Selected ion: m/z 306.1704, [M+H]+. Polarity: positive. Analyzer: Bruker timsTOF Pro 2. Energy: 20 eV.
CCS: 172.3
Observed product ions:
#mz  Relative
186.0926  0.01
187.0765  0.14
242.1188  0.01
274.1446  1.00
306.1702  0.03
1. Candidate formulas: C17H23NO4 (+1.4 ppm), C12H23F4NO3 (+5.6 ppm), C14H27NO4S (-9.7 ppm); 18 CHNOPSFCl formulas within 10 ppm
2. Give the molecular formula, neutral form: C17H23NO4
3. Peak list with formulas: 274.1446 C16H20NO3+; 187.0765 C12H11O2+
4. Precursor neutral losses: CH4O (methanol) to 274.1446
5. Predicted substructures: amide; methoxy; benzene ring; furan
6. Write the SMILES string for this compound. COCC(COC)NC(=O)c1oc2c(C)ccc(C)c2c1C
